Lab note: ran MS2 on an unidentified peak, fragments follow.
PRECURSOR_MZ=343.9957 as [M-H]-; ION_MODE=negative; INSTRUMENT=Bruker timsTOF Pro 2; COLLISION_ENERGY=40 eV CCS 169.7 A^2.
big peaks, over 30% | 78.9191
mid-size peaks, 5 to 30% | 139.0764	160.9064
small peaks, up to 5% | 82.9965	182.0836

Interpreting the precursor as [M-H]- gives M = 343.9957 + 1.0073, i.e. 345.0030 Da.
The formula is C13H16BrNO3S (-1.3 ppm, RDBE 6).
Identify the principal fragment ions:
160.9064 C4H2BrS-, loss of C9H13NO3
139.0764 C8H11O2-, loss of C5H4BrNOS
78.9191 Br-, loss of C13H15NO3S; bromide
Q: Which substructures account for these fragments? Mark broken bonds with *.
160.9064 *c1sccc1Br
139.0764 *C1(C(=O)O)CCC(C)CC1
The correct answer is 1-(3-bromothiophene-2-amido)-4-methylcyclohexane-1-carboxylic acid, C13H16BrNO3S, SMILES CC1CCC(NC(=O)c2sccc2Br)(C(=O)O)CC1.
